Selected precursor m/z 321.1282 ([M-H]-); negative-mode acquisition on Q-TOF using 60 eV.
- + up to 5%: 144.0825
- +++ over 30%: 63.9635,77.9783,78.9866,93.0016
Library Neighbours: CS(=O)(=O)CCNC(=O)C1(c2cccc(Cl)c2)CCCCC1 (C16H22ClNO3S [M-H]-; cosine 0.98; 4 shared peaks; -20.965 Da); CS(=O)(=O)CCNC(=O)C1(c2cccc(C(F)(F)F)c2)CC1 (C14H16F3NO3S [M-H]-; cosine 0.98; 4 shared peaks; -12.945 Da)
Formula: C16H22N2O3S
Fragments: 93.0016 C2H5O2S-, 78.9866 CH3O2S-, 77.9783 CH2O2S-, 63.9635 O2S-
Groups: amide, sulfone, nitrile, benzene ring
Smiles: CC(C)(CS(C)(=O)=O)NC(=O)c1ccc(C(C)(C)C#N)cc1
